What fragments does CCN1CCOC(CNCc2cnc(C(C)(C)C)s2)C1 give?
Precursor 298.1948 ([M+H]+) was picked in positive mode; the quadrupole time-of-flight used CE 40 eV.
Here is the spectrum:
         m/z  rel_int (%)
=========================
     79.0549            5
     91.0542            6
     93.0699            9
     96.0810           32
    114.0917            7
    120.0811           66
    127.0576            7
    137.0423           86
    139.0439           14
    142.0684            7
    154.0689          100
